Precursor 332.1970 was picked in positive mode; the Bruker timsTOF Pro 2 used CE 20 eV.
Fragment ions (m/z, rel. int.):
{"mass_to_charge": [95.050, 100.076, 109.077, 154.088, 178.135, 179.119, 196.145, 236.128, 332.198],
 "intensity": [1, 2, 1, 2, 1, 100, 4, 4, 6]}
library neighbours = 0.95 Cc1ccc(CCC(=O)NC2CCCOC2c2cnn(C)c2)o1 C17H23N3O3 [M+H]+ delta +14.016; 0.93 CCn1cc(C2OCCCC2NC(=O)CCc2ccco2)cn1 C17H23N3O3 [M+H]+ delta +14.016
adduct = [M+H]+
formula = C18H25N3O3
fragments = 236.128 C13H18NO3+, 196.145 C10H18N3O+, 179.119 C10H15N2O+
rdbe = 8
groups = amide, furan, pyrazole
smiles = CCn1cc(C2OCCCC2NC(=O)CCc2ccc(C)o2)cn1
